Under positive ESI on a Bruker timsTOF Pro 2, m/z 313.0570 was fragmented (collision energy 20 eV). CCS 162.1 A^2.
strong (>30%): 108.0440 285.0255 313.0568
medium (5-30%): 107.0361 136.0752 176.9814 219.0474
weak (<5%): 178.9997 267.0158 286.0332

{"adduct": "[M+H]+", "neutral_mass": "312.0493", "candidate_formulas": "C10H4F4N8 (+0.7 ppm), C12H10F2N4O2S (+1.5 ppm), C10H12F3N2O4P (+3.4 ppm), C9H8F4N4O4 (+5.0 ppm), C19H11ClF2 (-6.4 ppm); 78 CHNOPSFCl formulas within 10 ppm", "formula": "C12H10F2N4O2S", "neutral_losses": "C2H4 (ethylene) to 285.0255", "groups": "nitrile; sulfonamide; benzene ring; pyrazole; aryl fluoride", "smiles": "CCn1ncc(C#N)c1NS(=O)(=O)c1c(F)cccc1F", "name": "N-(4-cyano-1-ethyl-1H-pyrazol-5-yl)-2,6-difluorobenzene-1-sulfonamide"}
